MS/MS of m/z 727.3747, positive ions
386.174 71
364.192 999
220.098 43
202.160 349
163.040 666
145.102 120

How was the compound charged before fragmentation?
[2M+H]+
Neutral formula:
C23H25NO3
Propose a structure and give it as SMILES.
c1(C2CC(N(C(=O)c3ccc(CC(=O)O)cc3)C3CC3)C2)ccccc1C
Instrument:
Bruker timsTOF Pro 2
Which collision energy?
40 eV
CCS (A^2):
264.1
